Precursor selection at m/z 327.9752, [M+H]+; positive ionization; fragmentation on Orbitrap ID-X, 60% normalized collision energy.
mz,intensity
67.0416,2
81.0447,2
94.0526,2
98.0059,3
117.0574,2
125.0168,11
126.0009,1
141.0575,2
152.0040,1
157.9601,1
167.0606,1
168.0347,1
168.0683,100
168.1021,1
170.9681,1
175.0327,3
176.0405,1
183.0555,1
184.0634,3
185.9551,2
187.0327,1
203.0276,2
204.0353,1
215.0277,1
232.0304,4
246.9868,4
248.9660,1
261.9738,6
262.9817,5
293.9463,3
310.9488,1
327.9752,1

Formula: C11H10BrN3O2S
Smiles: NS(=O)(=O)c1cnccc1Nc1cccc(Br)c1
